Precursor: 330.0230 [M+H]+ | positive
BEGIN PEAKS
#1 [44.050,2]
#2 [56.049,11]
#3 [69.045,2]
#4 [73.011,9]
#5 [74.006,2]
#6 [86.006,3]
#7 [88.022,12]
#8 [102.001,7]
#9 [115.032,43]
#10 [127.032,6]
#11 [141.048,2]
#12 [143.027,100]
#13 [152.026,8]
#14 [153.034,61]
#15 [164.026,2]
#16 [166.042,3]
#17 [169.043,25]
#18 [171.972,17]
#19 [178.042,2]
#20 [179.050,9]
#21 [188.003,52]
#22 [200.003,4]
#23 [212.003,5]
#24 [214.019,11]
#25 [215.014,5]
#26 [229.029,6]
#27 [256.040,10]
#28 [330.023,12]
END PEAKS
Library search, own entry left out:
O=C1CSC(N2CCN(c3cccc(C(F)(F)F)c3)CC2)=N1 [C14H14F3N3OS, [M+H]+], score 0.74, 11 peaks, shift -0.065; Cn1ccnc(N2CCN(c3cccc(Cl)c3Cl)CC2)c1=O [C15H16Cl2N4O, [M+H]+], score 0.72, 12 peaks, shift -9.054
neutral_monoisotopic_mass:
329.0156
Formula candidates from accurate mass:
C7H12Cl2F3N3O4 (+0.1 ppm), C9H16NO6PS2 (+0.2 ppm), C13H13Cl2N3OS (+0.3 ppm), C10H12N5O2PS2 (-3.9 ppm), C11H12ClN5OS2 (-4.4 ppm); 45 CHNOPSFCl formulas within 5 ppm
Formula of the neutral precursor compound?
C13H13Cl2N3OS
Determine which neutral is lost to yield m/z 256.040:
C2H2OS
SMILES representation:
O=C1CSC(N2CCN(c3ccc(Cl)c(Cl)c3)CC2)=N1
Instrument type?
Orbitrap ID-X
Energy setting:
45% (normalized)
